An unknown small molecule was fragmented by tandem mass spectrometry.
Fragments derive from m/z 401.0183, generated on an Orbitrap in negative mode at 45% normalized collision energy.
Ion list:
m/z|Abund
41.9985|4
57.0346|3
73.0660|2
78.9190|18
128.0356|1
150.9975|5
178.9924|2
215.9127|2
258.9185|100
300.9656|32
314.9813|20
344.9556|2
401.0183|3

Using [M-H]-, the arithmetic 401.0183 + 1.0073 gives 402.0256 Da for M.
The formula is C15H19BrN2O4S (+1.7 ppm, RDBE 7).
Observed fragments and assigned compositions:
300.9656 C10H10BrN2O2S-, loss of C5H8O2 (Boc group as isobutene + CO2)
258.9185 C7H4BrN2O2S-, loss of C8H14O2
150.9975 C6H3N2OS-, loss of C9H15BrO3
78.9190 Br-, loss of C15H18N2O4S; bromide
41.9985 CNO-, loss of C14H18BrNO3S; cyanate
ID: Cc1c(Br)sc2[nH]c(=O)n(C(C)(C)C(=O)OC(C)(C)C)c(=O)c12  FORMULA: C15H19BrN2O4S
Other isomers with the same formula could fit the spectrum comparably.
